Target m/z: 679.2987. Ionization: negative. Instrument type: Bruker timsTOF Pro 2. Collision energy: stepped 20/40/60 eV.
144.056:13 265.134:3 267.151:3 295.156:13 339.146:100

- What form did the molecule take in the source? [2M-H]-
- Composition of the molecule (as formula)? C18H20N4O3
- Deduced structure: O=C(O)C1CC2CCCCC2N1C(=O)c1ccc(-n2ccnn2)cc1
- What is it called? 1-[4-(1H-1,2,3-triazol-1-yl)benzoyl]-octahydro-1H-indole-2-carboxylic acid
